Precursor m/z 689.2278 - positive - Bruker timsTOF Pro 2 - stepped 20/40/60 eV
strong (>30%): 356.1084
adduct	[2M+Na]+
formula	C18H17F2NO3
